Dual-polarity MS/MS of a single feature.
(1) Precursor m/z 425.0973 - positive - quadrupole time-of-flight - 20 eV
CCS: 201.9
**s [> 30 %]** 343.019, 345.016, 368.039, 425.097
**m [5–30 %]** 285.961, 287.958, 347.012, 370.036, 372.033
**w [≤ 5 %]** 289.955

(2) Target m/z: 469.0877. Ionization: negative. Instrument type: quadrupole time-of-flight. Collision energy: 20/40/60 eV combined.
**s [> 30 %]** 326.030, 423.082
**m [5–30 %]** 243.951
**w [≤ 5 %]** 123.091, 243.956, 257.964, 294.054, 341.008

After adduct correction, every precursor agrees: 424.0900 from 425.0973 as [M+H]+, 424.0895 from 469.0877 as [M+HCOO]-.
{"formula": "C19H22Cl2N4OS", "fragments": "from the [M+H]+ precursor, 368.039 C16H16Cl2N3OS+, 343.019 C13H13Cl2N4OS+, 285.961 C10H6Cl2N3OS+", "smiles": "O=C(CSc1nnc(-c2ccc(Cl)cc2Cl)n1C1CCCCC1)NC1CC1", "name": "2-{[4-cyclohexyl-5-(2,4-dichlorophenyl)-4H-1,2,4-triazol-3-yl]sulfanyl}-N-cyclopropylacetamide"}
